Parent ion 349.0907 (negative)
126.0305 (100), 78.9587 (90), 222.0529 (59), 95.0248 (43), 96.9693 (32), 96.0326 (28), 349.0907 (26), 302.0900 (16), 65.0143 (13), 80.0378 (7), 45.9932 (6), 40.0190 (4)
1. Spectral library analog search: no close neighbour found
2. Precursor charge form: [M-H]-
3. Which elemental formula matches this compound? C11H19N4O7P
4. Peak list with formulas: 222.0529 C7H13NO5P-, 126.0305 C4H4N3O2-, 96.9693 H2O4P-, 95.0248 C4H3N2O-, 78.9587 O3P-
5. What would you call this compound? Dextrorotation nimorazole phosphate ester
6. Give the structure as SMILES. C(CN1CCOCC1)(Cn1c([N+](=O)[O-])cnc1C)OP(=O)(O)O
7. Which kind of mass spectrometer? Orbitrap ID-X, MSn scans merged into one pseudo-MS2
8. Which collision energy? stepped or merged NCE 20/30/40/60
